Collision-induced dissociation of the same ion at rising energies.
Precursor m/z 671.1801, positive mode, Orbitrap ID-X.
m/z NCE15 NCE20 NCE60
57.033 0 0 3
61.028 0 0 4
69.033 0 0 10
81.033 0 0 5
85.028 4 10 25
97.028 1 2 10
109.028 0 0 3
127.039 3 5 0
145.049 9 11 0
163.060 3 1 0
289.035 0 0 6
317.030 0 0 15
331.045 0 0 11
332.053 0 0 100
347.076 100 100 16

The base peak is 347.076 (C17H15O8+) when the collision energy is low and 332.053 (C16H12O8+) when it is high.
adduct	[M+H]+
fragments	347.076 C17H15O8+; 332.053 C16H12O8+; 331.045 C16H11O8+; 317.030 C15H9O8+; 145.049 C6H9O4+; 97.028 C5H5O2+; 85.028 C4H5O2+; 69.033 C4H5O+
formula	C29H34O18
name	Spinacetin 3-gentiobioside
smiles	c1cc(O)c(OC)cc1-c1oc2cc(O)c(OC)c(O)c2c(=O)c1OC1OC(COC2OC(CO)C(O)C(O)C2O)C(O)C(O)C1O
main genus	Spinacia
